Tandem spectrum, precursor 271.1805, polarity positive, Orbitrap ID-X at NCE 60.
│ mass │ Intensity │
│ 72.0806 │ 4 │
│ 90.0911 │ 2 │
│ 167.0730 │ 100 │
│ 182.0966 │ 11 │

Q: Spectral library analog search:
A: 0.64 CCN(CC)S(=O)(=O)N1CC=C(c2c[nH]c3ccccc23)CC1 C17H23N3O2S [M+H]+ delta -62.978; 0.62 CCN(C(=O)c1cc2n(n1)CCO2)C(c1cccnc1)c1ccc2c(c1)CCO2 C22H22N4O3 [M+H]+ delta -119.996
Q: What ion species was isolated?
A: [M+H]+
Q: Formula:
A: C17H22N2O
Q: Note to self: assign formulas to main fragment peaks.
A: 182.0966 C13H12N+, 167.0730 C12H9N+, 72.0806 C4H10N+
Q: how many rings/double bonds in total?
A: 8
Q: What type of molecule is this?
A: Benzene and substituted derivatives / Benzylethers
Q: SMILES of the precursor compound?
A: C(COC(C)(c1ccccc1)c1ccccn1)N(C)C
Q: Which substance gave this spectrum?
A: UNII-WC177DTO9Q
